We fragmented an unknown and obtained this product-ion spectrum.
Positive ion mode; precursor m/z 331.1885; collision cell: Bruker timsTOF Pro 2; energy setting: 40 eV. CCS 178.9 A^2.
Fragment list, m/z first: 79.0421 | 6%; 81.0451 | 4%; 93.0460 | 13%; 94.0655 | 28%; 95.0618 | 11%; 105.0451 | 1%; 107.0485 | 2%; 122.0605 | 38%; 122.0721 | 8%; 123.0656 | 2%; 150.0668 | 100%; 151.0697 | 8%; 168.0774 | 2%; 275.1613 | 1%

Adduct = [M+H]+
Formula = C16H22N6O2
Groups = amide, aniline nitrogen, piperidine
Smiles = O=C(c1ccc(N(C)C)nn1)N1CCCC(c2noc(CC)n2)C1
